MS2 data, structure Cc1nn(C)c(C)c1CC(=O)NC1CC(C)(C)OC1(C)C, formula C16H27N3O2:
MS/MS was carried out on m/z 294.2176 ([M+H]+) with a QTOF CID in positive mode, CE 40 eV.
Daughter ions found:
HIGH | 123.0921
MID | 294.2186,151.0872,109.1016
LOW | 168.1136,126.1282,82.0651,67.0546
